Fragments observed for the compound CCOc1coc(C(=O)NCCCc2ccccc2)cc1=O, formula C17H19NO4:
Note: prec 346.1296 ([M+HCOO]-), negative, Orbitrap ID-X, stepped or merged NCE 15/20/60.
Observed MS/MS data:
300.1242 [100] C17H18NO4-
139.0396 [68] C7H7O3-
110.0010 [55] C5H2O3-
44.9978 [40]
82.0059 [26] C4H2O2-
183.0293 [4]
157.0498 [2]
